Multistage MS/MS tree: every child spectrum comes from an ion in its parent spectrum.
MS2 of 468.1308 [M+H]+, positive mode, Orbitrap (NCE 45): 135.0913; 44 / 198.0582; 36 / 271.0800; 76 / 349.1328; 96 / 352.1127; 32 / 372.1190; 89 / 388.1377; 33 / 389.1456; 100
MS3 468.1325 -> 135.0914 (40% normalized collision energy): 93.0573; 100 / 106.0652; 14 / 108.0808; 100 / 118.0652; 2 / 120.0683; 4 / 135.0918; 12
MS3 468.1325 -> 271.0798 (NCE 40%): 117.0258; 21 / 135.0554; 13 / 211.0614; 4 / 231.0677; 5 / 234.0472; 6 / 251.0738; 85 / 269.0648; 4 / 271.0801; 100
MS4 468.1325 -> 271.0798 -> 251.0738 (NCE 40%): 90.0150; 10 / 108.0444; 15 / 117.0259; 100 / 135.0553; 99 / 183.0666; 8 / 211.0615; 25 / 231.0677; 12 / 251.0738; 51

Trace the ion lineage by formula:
C20H21F3N5O3S+ -(C12H10F3N3O3S)-> C8H11N2+
Best-fit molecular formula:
C20H20F3N5O3S
Resolved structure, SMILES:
CN(c1cccc(CNc2nc(Nc3ccc(O)cc3)ncc2C(F)(F)F)c1)S(C)(=O)=O
